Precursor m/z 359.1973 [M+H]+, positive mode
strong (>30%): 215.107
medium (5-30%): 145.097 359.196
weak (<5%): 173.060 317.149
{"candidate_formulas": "C20H26N2O4 (+2.1 ppm), C18H31O5P (-2.5 ppm), C16H30F3O3P (+4.3 ppm); 54 CHNOPSFCl formulas within 10 ppm", "formula": "C20H26N2O4", "smiles": "CNC(=O)C1CN(C(=O)Cc2coc3cc(C)c(C(C)C)cc23)CCO1", "instrument": "Bruker timsTOF Pro 2", "collision_energy": "20 eV", "ccs": "186.6"}
